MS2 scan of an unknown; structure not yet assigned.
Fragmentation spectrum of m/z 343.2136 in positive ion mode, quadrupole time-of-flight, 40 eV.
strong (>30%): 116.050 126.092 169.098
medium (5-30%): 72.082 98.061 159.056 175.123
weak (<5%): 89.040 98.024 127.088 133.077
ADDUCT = [M+H]+
PRECURSOR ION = C19H27N4O2+
FRAGMENTS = 175.123 C11H15N2+, 169.098 C8H13N2O2+, 159.056 C9H7N2O+, 126.092 C7H12NO+, 116.050 C8H6N+, 98.061 C5H8NO+, 89.040 C7H5+, 72.082 C4H10N+
FORMULA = C19H26N4O2
RDBE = 9
SMILES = O=C(NCCC(=O)N1CCCC1)N(Cc1ccc(C#N)cc1)C(C)C
